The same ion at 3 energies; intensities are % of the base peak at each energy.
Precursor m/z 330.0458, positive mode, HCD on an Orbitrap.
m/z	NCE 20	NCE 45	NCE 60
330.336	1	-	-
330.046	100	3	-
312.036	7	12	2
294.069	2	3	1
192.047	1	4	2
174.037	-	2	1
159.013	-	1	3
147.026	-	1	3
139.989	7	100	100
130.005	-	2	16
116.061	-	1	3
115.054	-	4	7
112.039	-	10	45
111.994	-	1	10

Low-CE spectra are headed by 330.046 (C16H13ClN3OS+); high-CE spectra are headed by 139.989 (C6H3ClNO+).
Adduct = [M+H]+
Fragments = 312.036 C16H11ClN3S+; 139.989 C6H3ClNO+; 111.994 C5H3ClN+
Formula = C16H12ClN3OS
Smiles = Cc1sc(NC(=O)c2cccnc2Cl)nc1-c1ccccc1
